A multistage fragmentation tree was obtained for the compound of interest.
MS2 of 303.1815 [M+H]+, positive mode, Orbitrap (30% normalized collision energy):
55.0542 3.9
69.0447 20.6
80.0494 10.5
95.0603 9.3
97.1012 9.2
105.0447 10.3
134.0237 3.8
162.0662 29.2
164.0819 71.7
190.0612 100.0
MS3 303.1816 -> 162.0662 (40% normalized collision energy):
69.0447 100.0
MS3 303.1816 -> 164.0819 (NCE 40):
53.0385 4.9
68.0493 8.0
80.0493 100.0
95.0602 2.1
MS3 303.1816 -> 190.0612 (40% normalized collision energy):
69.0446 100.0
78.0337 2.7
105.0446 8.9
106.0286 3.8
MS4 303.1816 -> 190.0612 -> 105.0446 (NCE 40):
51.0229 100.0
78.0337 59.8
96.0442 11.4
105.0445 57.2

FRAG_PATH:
C16H23N4O2+ -(C8H15NO)-> C8H8N3O+
C16H23N4O2+ -(C8H13NO)-> C8H10N3O+
C16H23N4O2+ -(C7H15N)-> C9H8N3O2+ -(C3H3NO2)-> C6H5N2+
{"formula": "C16H22N4O2", "smiles": "Cc1nc(Cn2cccc2C(=O)NC2CCCCCC2)no1"}
